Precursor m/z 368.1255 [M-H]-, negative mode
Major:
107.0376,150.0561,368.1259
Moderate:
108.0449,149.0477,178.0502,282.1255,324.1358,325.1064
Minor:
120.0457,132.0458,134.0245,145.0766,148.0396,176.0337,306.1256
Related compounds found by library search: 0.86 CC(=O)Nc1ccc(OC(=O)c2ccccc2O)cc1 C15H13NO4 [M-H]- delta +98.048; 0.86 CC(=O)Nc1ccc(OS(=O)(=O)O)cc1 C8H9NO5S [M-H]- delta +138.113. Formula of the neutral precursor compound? C19H19N3O5. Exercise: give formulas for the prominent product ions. 324.1358 C18H18N3O3-; 282.1255 C16H16N3O2-; 150.0561 C8H8NO2-; 108.0449 C6H6NO-; 107.0376 C6H5NO-. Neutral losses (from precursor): CO2 (carbon dioxide) to 324.1358. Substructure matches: amide, phenol, carbamate, benzene ring. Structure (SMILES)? CC(=O)Nc1ccc(O)c(C(=O)NCc2cccc(N3CCOC3=O)c2)c1. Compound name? 5-acetamido-2-hydroxy-N-{[3-(2-oxo-1,3-oxazolidin-3-yl)phenyl]methyl}benzamide. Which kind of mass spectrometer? Bruker timsTOF Pro 2. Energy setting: 40 eV. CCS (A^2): 190.1.
